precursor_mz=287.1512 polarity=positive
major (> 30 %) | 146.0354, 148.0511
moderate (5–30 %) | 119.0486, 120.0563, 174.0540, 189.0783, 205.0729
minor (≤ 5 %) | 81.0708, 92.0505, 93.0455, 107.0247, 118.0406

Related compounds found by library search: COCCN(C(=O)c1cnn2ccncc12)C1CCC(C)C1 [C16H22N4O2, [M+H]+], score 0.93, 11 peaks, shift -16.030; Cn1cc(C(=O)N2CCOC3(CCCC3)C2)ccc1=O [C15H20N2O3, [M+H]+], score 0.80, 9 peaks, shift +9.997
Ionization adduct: [M+H]+
Exact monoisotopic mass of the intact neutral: 286.1430
Predicted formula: C15H18N4O2
Proposed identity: 6-{pyrazolo[1,5-a]pyrazine-3-carbonyl}-9-oxa-6-azaspiro[4.5]decane
Compound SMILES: O=C(c1cnn2ccncc12)N1CCOCC12CCCC2
Instrument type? Bruker timsTOF Pro 2
Collision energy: 40 eV
